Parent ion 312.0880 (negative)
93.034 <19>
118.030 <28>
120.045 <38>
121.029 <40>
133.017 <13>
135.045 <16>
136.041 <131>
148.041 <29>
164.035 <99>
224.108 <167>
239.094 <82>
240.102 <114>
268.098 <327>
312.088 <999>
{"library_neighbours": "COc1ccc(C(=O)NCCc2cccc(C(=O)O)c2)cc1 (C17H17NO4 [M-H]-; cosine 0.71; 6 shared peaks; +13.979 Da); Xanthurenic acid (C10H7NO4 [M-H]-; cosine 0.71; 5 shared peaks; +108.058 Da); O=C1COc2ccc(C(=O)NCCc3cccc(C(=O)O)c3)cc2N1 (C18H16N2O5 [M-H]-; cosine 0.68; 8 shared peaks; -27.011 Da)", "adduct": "[M-H]-", "candidate_formulas": "C17H15NO5 (+0.8 ppm), C8H14F3N7OS (+6.4 ppm), C8H17F5N3O2P (-8.2 ppm); 51 CHNOPSFCl formulas within 10 ppm", "formula": "C17H15NO5", "fragments": "268.098 C16H14NO3-; 240.102 C15H14NO2-; 224.108 C15H14NO-; 164.035 C8H6NO3-; 136.041 C7H6NO2-", "neutral_losses": "CO2 (carbon dioxide) to 268.098", "smiles": "O=C(O)c1ccc(CCNC(=O)c2cccc3c2OCO3)cc1", "instrument": "Bruker timsTOF Pro 2", "collision_energy": "20 eV", "ccs": "184.3"}
